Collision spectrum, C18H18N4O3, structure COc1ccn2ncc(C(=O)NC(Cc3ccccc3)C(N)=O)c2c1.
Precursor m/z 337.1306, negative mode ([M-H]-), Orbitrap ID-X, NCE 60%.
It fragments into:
41.998:26[CNO-] 104.037:14[C6H4N2-] 132.032:100[C7H4N2O-] 147.055:8[C8H7N2O-]
